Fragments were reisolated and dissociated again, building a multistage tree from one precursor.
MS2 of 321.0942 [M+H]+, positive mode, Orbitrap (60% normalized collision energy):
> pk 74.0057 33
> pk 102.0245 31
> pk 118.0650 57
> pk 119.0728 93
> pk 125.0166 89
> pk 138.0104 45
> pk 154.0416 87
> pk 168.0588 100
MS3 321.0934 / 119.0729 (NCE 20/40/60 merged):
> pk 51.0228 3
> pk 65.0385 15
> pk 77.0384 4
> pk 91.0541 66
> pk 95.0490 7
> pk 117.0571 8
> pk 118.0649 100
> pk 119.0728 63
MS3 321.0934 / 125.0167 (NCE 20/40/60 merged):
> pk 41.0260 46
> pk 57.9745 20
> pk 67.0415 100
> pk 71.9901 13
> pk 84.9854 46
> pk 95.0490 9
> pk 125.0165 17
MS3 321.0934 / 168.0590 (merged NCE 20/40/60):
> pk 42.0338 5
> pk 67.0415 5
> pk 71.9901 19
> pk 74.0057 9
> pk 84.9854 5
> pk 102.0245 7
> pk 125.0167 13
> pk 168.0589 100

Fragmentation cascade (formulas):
C15H18ClN4S+, minus C7H9ClN3S gives C8H9N+
C15H18ClN4S+, minus C10H13ClN2 gives C5H5N2S+
C15H18ClN4S+, minus C8H8ClN gives C7H10N3S+
Q: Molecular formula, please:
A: C15H17ClN4S
Q: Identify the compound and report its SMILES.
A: C1CC1c1nnc(N2CCN(c3cccc(Cl)c3)CC2)s1
